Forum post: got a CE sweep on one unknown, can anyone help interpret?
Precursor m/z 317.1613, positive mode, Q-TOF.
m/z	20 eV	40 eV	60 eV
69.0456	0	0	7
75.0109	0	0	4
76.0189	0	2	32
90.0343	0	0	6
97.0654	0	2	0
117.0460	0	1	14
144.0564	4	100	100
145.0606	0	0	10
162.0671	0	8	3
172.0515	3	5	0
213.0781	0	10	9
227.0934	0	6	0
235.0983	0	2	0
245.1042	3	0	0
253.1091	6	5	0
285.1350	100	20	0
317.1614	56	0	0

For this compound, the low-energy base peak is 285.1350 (C15H17N4O2+) and the high-energy base peak is 144.0564 (C8H6N3+).
Identify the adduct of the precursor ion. [M+H]+
Exercise: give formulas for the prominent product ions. 285.1350 C15H17N4O2+, 213.0781 C11H9N4O+, 144.0564 C8H6N3+, 117.0460 C7H5N2+, 76.0189 C5H2N+
Molecular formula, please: C16H20N4O3
Structure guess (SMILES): c1(-n2cccn2)ccnc(C(=O)N2CC(OC)CC2COC)c1
Which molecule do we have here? 2-[(2S,4S)-4-methoxy-2-(methoxymethyl)pyrrolidine-1-carbonyl]-4-(1H-pyrazol-1-yl)pyridine
